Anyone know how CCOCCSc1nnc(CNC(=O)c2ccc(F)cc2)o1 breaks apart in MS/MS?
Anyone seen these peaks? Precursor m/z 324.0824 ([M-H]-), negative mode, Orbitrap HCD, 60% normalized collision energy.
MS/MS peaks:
- 41.998 : 100
- 141.010 : 32
- 43.018 : 10
